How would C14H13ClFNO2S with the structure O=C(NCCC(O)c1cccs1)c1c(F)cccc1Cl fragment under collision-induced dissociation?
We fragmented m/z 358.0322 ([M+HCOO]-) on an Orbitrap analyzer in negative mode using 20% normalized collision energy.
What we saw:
High: [41.9980 [CNO-] / 44.0136 [CH2NO-] / 44.9976 / 182.0270 / 312.0254 [C14H12ClFNO2S-]]
